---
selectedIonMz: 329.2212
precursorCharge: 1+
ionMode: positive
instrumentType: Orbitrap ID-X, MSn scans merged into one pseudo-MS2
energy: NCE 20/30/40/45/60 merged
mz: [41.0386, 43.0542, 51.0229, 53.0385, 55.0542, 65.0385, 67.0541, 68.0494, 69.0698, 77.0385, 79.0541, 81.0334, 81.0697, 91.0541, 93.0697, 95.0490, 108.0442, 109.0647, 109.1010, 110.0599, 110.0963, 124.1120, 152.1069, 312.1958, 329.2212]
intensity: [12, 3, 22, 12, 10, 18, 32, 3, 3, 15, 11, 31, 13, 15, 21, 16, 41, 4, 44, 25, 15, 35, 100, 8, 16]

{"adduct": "[M+H]+", "formula": "C20H28N2O2", "smiles": "O=C(CC1CC2CCC(C1)N2)Nc1ccc(OC2CCCC2)cc1"}
